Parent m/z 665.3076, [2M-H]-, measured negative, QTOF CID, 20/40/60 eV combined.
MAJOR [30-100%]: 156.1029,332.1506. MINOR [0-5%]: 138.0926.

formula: C18H23NO5
fragments: 332.1506 C18H22NO5-; 156.1029 C8H14NO2-
smiles: O=C(O)CCC1CCCCN1C(=O)Cc1ccc2c(c1)OCCO2
